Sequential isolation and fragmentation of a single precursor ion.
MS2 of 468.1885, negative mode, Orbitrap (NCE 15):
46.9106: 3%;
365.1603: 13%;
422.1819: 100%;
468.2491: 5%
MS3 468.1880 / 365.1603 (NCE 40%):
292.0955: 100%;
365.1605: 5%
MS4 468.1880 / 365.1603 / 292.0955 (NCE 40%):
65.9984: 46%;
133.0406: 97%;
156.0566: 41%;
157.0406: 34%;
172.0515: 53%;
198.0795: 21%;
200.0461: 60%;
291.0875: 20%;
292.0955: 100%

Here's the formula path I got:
C23H26N5O6-, minus C3H5NO3 gives C20H21N4O3-, minus C4H9O gives C16H12N4O2-
- How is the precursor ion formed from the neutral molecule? [M+HCOO]-
- Elemental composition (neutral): C22H25N5O4
- Structure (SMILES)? n1cc(-c2ccc(OCC(C)(C)O)nc2)c(Oc2cncc(C)c2)cc1NC(=O)NC
